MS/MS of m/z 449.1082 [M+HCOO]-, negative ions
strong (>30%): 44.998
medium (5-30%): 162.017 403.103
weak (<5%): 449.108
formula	C19H15F3N4O3
precursor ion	C20H16F3N4O5-
fragments	403.103 C19H14F3N4O3-
smiles	O=C(Cn1cnc2ccccc2c1=O)N1CC(Oc2ccnc(C(F)(F)F)c2)C1
instrument	Orbitrap ID-X
collision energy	NCE 15
